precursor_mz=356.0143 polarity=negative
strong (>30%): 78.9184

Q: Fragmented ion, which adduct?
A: [M-H]-
Q: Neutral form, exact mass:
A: 357.0212
Q: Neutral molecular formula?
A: C14H16BrNO5
Q: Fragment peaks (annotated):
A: 78.9184 Br-
Q: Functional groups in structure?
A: carboxylic acid, amide, methoxy, benzene ring, aryl bromide
Q: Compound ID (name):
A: 2-[1-(4-bromo-3,5-dimethoxyphenyl)-N-cyclopropylformamido]acetic acid
Q: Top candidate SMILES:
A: COc1cc(C(=O)N(CC(=O)O)C2CC2)cc(OC)c1Br
Q: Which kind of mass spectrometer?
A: Bruker timsTOF Pro 2
Q: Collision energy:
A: 60 eV
Q: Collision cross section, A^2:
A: 175.0
